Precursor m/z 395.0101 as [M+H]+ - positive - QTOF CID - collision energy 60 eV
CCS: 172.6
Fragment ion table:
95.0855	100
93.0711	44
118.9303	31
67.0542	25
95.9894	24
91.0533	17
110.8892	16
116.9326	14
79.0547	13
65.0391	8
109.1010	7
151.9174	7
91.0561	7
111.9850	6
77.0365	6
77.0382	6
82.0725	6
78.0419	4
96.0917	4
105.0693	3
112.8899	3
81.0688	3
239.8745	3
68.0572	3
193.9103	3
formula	C13H19BrN2O3S2
smiles	Cc1nc(S(=O)(=O)NC2CCCC23CCOCC3)sc1Br
